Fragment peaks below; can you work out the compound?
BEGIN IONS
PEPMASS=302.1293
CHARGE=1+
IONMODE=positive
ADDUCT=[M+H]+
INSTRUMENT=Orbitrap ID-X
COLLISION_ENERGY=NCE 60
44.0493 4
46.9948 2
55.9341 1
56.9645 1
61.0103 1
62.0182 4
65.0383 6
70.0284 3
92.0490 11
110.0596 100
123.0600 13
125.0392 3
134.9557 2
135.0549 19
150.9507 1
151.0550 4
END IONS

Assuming [M+H]+, what neutral mass results? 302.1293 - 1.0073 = 301.1220 Da.
18 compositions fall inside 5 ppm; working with C16H16FN3O2 (-2.1 ppm; RDBE 10).
Interpretation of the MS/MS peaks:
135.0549 C7H7N2O+, loss of C9H10FNO
123.0600 C8H8F+, loss of C8H9N3O2
92.0490 C6H6N+, loss of C10H11FN2O2
65.0383 C5H5+, loss of C11H12FN3O2
44.0493 C2H6N+, loss of C14H11FN2O2
Result: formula C16H16FN3O2, SMILES O=C(NCc1ccccn1)N1CCOc2cccc(F)c2C1
